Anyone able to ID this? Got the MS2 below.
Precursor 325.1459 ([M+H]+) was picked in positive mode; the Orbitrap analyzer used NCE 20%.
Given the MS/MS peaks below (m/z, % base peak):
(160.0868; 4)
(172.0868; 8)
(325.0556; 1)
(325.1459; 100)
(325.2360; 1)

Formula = C18H17FN4O
Smiles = Cn1nc(-c2ccccn2)cc1CNC(=O)Cc1ccc(F)cc1
